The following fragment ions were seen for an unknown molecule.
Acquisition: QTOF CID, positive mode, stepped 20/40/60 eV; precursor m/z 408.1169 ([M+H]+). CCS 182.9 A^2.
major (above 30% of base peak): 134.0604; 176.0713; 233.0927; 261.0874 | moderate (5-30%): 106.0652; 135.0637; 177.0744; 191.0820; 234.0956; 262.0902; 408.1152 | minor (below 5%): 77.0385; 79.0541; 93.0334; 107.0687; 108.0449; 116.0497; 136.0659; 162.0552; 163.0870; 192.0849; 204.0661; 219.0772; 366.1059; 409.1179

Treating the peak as [M+H]+ leaves a neutral of 408.1169 - 1.0073 = 407.1096 Da.
Formula: C19H16F3N3O4, +0.8 ppm, RDBE 12 (one of 176 candidates at 10 ppm).
Working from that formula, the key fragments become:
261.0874 C13H13N2O4+, loss of C6H4F3N
191.0820 C10H11N2O2+, loss of C9H6F3NO2
134.0604 C8H8NO+, loss of C11H9F3N2O3
106.0652 C7H8N+, loss of C12H9F3N2O4
Which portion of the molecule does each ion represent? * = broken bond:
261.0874 *C(=O)CNC(=O)C1CN(C(C)=O)c2ccccc2O1
191.0820 *CNC(=O)C1CN(*)c2ccccc2O1
Confirmed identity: 2-[(4-acetyl-3,4-dihydro-2H-1,4-benzoxazin-2-yl)formamido]-N-(2,3,4-trifluorophenyl)acetamide, C19H16F3N3O4, CC(=O)N1CC(C(=O)NCC(=O)Nc2ccc(F)c(F)c2F)Oc2ccccc21
